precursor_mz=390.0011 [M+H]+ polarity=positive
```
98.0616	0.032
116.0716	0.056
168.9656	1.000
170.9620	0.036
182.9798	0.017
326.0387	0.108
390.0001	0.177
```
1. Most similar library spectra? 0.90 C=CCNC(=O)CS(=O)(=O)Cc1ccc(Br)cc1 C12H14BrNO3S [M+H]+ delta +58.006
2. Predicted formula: C14H16BrNO5S
3. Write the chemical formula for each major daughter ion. 168.9656 C7H6Br+; 116.0716 C5H10NO2+; 98.0616 C5H8NO+
4. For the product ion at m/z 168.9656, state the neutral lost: C7H11NO5S
5. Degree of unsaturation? 7
6. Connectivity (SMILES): O=C(O)C1CCN(C(=O)CS(=O)(=O)Cc2ccc(Br)cc2)C1
7. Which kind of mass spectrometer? Bruker timsTOF Pro 2
8. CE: 20 eV
9. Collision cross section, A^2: 171.1
